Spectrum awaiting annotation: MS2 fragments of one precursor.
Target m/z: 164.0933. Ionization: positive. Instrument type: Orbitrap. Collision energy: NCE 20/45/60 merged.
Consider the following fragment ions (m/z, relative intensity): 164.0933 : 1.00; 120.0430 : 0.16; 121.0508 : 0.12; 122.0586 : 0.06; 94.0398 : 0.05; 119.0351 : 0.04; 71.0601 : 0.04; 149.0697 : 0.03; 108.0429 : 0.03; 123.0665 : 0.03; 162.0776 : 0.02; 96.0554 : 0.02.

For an [M+H]+ ion, the uncharged species has mass 164.0933 - 1.0073 = 163.0860 Da.
Searching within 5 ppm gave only C7H9N5 (+1.4 ppm, RDBE 6), so the assignment is unambiguous.
Major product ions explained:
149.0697 C6H7N5+, loss of a methyl radical (CH3)
121.0508 C5H5N4+, loss of C2H5N
120.0430 C5H4N4+, loss of C2H6N
119.0351 C5H3N4+, loss of dimethylamine or ethylamine (C2H7N)
Portions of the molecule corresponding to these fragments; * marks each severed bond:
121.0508 *c1ncnc2nc[nH]c12
120.0430 *c1ncnc2nc[nH]c12
119.0351 *c1ncnc2nc[nH]c12
Superclass/class: Imidazopyrimidines / Purines and purine derivatives
The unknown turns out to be 6-dimethylaminopurine; its formula is C7H9N5 and its SMILES is CN(C)c1ncnc2nc[nH]c12.
